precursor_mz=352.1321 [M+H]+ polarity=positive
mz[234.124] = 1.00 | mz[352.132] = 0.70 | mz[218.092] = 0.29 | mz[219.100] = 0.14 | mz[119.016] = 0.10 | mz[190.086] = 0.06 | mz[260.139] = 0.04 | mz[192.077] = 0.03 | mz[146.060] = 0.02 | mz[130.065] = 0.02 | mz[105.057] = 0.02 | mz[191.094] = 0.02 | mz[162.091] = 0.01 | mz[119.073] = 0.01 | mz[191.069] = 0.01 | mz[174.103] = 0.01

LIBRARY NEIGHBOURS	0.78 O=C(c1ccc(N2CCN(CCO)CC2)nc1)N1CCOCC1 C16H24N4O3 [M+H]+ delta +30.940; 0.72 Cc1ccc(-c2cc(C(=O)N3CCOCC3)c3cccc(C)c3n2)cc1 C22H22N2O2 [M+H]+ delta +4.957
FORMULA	C16H21N3O4S
FRAGMENTS	260.139 C14H18N3O2+, 234.124 C12H16N3O2+, 219.100 C11H13N3O2+, 218.092 C11H12N3O2+, 119.016 C4H7O2S+
RDBE	8
SMILES	C(C)(C)c1cc(C(=O)OC)c2c(C)nn(C3CCS(=O)(=O)C3)c2n1
INSTRUMENT	Orbitrap ID-X, MSn scans merged into one pseudo-MS2
COLLISION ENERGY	stepped or merged NCE 20/40/45/60
